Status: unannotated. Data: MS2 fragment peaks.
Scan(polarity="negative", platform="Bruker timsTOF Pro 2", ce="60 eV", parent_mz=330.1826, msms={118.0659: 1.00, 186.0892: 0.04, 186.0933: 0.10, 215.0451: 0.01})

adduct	[M-H]-
formula	C18H25N3O3
smiles	CC(NC(=O)N1CCOCC1C)c1ccc(NC(=O)C2CC2)cc1
